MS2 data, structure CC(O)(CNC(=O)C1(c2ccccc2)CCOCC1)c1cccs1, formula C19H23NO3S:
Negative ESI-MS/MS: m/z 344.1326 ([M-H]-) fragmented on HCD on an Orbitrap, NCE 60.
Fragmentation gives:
'41.9980': 28 [CNO-]
'56.9799': 22
'70.0292': 91 [C3H4NO-]
'82.9955': 1000 [C4H3S-]
'98.0241': 142 [C4H4NO2-]
'145.0651': 24 [C10H9O-]
'159.0806': 134 [C11H11O-]
'161.0963': 41 [C11H13O-]
